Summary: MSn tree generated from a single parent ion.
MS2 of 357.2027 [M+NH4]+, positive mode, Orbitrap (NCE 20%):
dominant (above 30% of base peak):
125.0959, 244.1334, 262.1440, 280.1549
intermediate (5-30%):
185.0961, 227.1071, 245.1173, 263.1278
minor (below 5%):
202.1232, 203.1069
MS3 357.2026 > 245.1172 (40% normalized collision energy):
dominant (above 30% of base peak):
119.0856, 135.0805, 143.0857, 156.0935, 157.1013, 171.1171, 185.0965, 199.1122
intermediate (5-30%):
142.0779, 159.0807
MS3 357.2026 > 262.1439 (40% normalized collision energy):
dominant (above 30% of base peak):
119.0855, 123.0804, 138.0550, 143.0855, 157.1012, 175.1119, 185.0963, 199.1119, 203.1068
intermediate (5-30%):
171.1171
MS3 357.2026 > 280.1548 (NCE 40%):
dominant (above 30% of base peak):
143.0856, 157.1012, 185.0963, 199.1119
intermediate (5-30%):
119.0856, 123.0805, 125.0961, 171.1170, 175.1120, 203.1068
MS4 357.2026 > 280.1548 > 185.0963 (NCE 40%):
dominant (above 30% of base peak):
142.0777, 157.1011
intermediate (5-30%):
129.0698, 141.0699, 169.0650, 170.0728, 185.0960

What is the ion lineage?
C17H29N2O6+ -(C2H12N2O3)-> C15H17O3+
C17H29N2O6+ -(C2H9NO3)-> C15H20NO3+
C17H29N2O6+ -(C2H7NO2)-> C15H22NO4+ -(C2H9NO3)-> C13H13O+
Question: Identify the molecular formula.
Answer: C17H25NO6
Question: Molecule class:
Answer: Piperidinones
Question: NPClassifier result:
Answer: Alkaloids / Lysine alkaloids
Question: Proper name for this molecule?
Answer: Acetoxycycloheximide
Question: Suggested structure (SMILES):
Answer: CC(=O)OC1(C)CC(C)C(=O)C(C(O)CC2CC(=O)NC(=O)C2)C1
Question: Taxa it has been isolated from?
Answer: Streptomyces pulveraceus
